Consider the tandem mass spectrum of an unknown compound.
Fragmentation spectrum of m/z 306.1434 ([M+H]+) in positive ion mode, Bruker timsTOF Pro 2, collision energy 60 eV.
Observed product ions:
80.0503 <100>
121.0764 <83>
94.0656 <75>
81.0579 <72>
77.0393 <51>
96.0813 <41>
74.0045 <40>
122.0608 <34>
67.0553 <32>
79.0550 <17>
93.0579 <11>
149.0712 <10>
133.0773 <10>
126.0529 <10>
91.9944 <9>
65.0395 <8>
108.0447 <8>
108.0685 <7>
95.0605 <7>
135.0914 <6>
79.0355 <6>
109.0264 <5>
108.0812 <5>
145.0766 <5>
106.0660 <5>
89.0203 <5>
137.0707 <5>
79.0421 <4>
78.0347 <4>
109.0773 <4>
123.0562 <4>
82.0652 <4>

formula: C13H18F3N3O2
smiles: Cc1ncc(C(=O)NCC(C)(O)C(F)(F)F)c(C(C)C)n1
name: 2-methyl-4-(propan-2-yl)-N-(3,3,3-trifluoro-2-hydroxy-2-methylpropyl)pyrimidine-5-carboxamide
